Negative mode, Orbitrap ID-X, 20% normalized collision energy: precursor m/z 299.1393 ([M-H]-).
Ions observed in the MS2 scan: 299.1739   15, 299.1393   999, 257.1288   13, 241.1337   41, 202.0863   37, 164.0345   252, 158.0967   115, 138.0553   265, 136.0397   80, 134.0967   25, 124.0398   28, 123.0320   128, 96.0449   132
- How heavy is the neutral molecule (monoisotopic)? 300.1474
- Annotation, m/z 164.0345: C8H6NO3-
- Which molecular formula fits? C17H20N2O3
- Note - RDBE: 9
- Putative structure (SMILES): CC(C)c1ccc(NC(=O)COc2c(C)[nH]ccc2=O)cc1
